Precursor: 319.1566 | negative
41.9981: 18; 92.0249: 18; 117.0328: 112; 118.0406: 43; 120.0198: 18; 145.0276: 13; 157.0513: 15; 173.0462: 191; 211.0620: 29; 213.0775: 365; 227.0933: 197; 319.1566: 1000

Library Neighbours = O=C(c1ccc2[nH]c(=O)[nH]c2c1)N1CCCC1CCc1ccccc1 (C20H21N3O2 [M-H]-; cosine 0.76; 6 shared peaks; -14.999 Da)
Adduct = [M-H]-
Candidate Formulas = C19H20N4O (+0.5 ppm), C11H21F5N4O (+1.0 ppm), C16H29FOS2 (-1.6 ppm); 14 CHNOPSFCl formulas within 5 ppm
Formula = C19H20N4O
Precursor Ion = C19H19N4O-
Fragments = 227.0933 C12H11N4O-; 213.0775 C11H9N4O-; 173.0462 C8H5N4O-; 118.0406 C6H4N3-; 117.0328 C6H3N3-
Smiles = CC1CN(C(=O)c2cnc3nc[nH]c3c2)CCC1c1ccccc1
Instrument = Orbitrap ID-X
Collision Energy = merged NCE 20/60
